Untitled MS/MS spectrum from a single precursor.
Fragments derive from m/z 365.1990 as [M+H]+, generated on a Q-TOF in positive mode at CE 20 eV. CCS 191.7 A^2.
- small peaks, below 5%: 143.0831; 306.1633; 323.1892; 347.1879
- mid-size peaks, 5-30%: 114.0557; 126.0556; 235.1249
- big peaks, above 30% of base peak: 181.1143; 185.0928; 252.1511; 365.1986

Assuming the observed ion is [M+H]+, M is 365.1990 - 1.0073 = 364.1917 Da.
Accurate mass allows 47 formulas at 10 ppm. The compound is C18H25FN4O3 (+1.8 ppm, 8 rings plus double bonds).
Working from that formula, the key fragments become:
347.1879 C18H24FN4O2+, loss of water (H2O)
323.1892 C16H24FN4O2+, loss of ketene (C2H2O)
306.1633 C16H21FN3O2+, loss of C2H5NO
252.1511 C13H19FN3O+, loss of C5H7NO2
235.1249 C13H16FN2O+, loss of C5H10N2O2
185.0928 C8H13N2O3+, loss of C10H13FN2
181.1143 C10H14FN2+, loss of C8H12N2O3
114.0557 C5H8NO2+, loss of C13H18FN3O
Candidate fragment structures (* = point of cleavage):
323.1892 *NCCC(=O)NCCC(=O)N1CCN(c2ccc(F)cc2)CC1
306.1633 *CCC(=O)NCCC(=O)N1CCN(c2ccc(F)cc2)CC1
252.1511 *NCCC(=O)N1CCN(c2ccc(F)cc2)CC1
235.1249 *CCC(=O)N1CCN(c2ccc(F)cc2)CC1
The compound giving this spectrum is 3-acetamido-N-{3-[4-(4-fluorophenyl)piperazin-1-yl]-3-oxopropyl}propanamide, C18H25FN4O3, SMILES c1(N2CCN(C(=O)CCNC(=O)CCNC(C)=O)CC2)ccc(F)cc1.
